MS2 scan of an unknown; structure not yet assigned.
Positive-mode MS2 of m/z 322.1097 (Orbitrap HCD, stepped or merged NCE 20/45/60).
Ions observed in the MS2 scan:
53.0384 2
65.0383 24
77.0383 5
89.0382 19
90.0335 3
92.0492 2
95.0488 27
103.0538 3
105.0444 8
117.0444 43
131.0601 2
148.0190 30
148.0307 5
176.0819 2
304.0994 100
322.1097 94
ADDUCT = [M+H]+
FORMULA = C17H12FN5O
SMILES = Cc1nc(NC(=O)c2ccc(C#N)cc2F)nn1-c1ccccc1
